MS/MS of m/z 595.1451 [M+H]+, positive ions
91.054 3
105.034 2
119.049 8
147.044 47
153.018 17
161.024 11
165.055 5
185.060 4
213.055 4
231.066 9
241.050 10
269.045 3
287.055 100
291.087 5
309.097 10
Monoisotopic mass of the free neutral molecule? 594.1373
Formula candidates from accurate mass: C30H26O13 (+0.8 ppm), C21H35ClO15S (-1.2 ppm), C17H32F5N4O7PS2 (+1.4 ppm), C24H33ClFN2O8PS (+1.8 ppm), C25H25F6N2O6P (+4.0 ppm); 472 CHNOPSFCl formulas within 5 ppm
Which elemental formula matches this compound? C30H26O13
Major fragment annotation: 309.097 C15H17O7+, 287.055 C15H11O6+, 241.050 C14H9O4+, 231.066 C13H11O4+, 161.024 C9H5O3+, 153.018 C7H5O4+, 147.044 C9H7O2+, 119.049 C8H7O+
Predicted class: Flavonoid glycosides
What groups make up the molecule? ester; phenol; alcohol; glycoside; benzene ring
Structure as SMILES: O=C(C=Cc1ccc(O)cc1)OCC1OC(Oc2ccc3c(=O)cc(-c4ccc(O)c(O)c4)oc3c2O)C(O)C(O)C1O
Instrument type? Orbitrap ID-X
Collision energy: NCE 15/20/60 merged
